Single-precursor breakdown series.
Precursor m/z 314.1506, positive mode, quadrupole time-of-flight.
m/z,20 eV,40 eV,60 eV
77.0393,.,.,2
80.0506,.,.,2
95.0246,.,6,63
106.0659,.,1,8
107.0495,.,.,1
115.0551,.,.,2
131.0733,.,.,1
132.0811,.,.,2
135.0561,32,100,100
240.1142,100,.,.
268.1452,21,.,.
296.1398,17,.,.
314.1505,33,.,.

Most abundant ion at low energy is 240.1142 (C14H14N3O+); at high energy it is 135.0561 (C7H7N2O+).
Adduct	[M+H]+
Formula	C17H19N3O3
Smiles	CC(Cc1ccc(NC(=O)c2cnn(C3CC3)c2)cc1)C(=O)O
Name	3-[4-(1-cyclopropyl-1H-pyrazole-4-amido)phenyl]-2-methylpropanoic acid
